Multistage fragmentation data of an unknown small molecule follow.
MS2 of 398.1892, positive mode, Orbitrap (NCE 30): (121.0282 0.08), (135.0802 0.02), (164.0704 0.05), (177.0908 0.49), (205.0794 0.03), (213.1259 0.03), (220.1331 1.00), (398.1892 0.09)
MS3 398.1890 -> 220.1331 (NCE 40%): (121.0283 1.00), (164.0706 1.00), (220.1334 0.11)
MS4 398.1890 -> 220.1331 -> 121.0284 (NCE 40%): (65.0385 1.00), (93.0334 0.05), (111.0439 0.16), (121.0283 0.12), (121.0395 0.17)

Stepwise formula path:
C22H28N3O2S+ -(C9H10N2S)-> C13H18NO2+ -(C6H13N)-> C7H5O2+
Question: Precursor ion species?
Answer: [M+H]+
Question: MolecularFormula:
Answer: C22H27N3O2S
Question: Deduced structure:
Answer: CCCCOc1ccc(C(=O)NCCn2nc(C)c(-c3ccsc3)c2C)cc1
